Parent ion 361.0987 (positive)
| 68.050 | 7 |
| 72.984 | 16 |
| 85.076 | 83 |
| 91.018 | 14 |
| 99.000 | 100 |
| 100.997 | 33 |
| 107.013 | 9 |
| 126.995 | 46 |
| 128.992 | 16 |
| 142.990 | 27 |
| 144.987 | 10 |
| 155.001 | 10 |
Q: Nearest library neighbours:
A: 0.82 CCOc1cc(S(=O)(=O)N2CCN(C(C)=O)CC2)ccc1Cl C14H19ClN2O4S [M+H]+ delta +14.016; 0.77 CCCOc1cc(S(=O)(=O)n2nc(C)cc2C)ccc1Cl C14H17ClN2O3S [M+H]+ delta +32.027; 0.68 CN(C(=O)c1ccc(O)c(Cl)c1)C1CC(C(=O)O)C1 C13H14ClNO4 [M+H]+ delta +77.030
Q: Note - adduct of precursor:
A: [M+H]+
Q: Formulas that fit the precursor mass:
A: C15H21ClN2O4S (+1.0 ppm), C14H26Cl2O4S (-4.1 ppm), C11H20ClF2N4O3P (-4.3 ppm), C17H19ClF2O4 (-7.1 ppm), C11H16F4N4O3S (+9.7 ppm); 125 CHNOPSFCl formulas within 10 ppm
Q: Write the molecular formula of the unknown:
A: C15H21ClN2O4S
Q: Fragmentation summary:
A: 126.995 C6H4ClO+; 99.000 C5H4Cl+; 91.018 C6H3O+; 85.076 C4H9N2+; 68.050 C4H6N+
Q: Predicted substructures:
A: amide, sulfonamide, benzene ring, piperazine, aryl chloride
Q: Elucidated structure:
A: CCCOc1cc(S(=O)(=O)N2CCN(C(C)=O)CC2)ccc1Cl
Q: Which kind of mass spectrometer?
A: Bruker timsTOF Pro 2
Q: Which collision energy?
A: 60 eV
Q: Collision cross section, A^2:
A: 188.1
